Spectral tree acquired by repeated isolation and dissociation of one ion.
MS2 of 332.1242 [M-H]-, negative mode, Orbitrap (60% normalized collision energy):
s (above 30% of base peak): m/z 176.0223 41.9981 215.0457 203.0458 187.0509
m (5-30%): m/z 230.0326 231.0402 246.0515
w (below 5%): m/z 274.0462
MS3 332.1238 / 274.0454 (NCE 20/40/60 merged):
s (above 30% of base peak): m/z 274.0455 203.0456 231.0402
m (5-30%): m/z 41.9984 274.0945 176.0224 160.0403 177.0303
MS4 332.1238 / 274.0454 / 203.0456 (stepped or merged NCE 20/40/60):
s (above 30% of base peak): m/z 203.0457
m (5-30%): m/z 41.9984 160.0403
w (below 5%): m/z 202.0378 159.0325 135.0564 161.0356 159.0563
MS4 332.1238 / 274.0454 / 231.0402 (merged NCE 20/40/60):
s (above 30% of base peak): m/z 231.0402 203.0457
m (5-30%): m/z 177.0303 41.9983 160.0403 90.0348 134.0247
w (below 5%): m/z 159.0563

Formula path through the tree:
C16H18N3O5-, minus C4H10 gives C12H8N3O5-, minus C2HNO2 gives C10H7N2O3-
C16H18N3O5-, minus C4H10 gives C12H8N3O5-, minus CHNO gives C11H7N2O4-
formula	C16H19N3O5
class	Organoheterocyclic compounds > Diazines > Pyrimidines and pyrimidine derivatives
smiles	COC1=Cc2c(nc3n(c2=O)C(C)C(=O)NC3(O)C(C)C)OC=C1
